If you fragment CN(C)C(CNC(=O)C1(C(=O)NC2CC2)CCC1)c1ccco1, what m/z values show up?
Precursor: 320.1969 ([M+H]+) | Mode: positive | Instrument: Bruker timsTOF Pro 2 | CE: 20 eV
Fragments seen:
# m/z  RelativeIntensity
136.040  38
138.055  236
166.087  189
172.076  111
190.087  82
218.082  815
257.130  83
275.139  1000
320.198  137
